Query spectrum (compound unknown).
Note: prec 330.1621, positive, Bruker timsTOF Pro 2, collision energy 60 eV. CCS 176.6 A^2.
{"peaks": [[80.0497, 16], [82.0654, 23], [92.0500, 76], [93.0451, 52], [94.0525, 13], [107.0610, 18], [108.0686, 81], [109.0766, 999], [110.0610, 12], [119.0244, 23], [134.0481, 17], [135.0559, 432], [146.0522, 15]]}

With [M+H]+ as the ion type, we get M = 330.1621 - 1.0073 = 329.1548.
Of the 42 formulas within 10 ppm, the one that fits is C18H20FN3O2 (+2.6 ppm, RDBE 10).
Observed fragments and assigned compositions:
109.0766 C6H9N2+, loss of C12H12FNO2
108.0686 C6H8N2+, loss of C12H13FNO2
93.0451 C5H5N2+, loss of C13H16FNO2
92.0500 C6H6N+, loss of C12H15FN2O2
Structural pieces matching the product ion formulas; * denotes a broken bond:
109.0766 *Nc1ccnc(C)c1
108.0686 *Nc1ccnc(C)c1
93.0451 *Nc1ccnc(*)c1
92.0500 *c1ccnc(C)c1
Taken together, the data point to Cc1cc(NC(=O)NCC2CCOC2c2ccc(F)cc2)ccn1 (C18H20FN3O2).
